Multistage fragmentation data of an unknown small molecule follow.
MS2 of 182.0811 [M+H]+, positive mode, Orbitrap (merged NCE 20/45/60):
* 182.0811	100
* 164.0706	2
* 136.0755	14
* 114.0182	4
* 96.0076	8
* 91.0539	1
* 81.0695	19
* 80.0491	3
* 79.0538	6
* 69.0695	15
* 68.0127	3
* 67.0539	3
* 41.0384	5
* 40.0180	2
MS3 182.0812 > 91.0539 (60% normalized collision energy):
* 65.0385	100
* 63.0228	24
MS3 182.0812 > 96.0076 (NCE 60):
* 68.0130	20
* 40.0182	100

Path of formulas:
C9H12NO3+ -(C5H10O)-> C4H2NO2+
formula: C9H11NO3
smiles: O=C(O)c1coc(C2CCCC2)n1
